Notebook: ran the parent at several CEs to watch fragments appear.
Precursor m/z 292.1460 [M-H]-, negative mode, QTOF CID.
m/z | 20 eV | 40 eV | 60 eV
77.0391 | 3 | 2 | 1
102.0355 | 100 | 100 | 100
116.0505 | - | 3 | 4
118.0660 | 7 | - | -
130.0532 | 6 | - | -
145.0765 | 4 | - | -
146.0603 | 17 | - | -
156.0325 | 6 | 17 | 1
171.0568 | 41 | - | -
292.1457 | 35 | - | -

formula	C18H19N3O
smiles	CC(NC(=O)NC(C)c1ccc(C#N)cc1)c1ccccc1
name	3-[1-(4-cyanophenyl)ethyl]-1-(1-phenylethyl)urea
